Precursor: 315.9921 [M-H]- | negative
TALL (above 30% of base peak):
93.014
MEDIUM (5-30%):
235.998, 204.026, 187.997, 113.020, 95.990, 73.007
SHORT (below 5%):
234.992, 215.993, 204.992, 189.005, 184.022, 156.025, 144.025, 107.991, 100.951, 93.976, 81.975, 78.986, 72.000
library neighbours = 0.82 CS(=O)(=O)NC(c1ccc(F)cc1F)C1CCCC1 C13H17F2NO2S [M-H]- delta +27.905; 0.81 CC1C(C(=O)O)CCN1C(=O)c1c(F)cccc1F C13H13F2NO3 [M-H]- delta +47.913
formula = C12H9F2NO3S2
fragments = 235.998 C11H4F2NOS-, 187.997 C10H3FNS-, 113.020 C6H3F2-, 93.014 C6H2F-, 73.007 C6H-, 72.000 C6-
smiles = CS(=O)(=O)c1ccsc1NC(=O)c1ccc(F)cc1F
instrument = Bruker timsTOF Pro 2
collision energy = 60 eV
ccs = 172.8
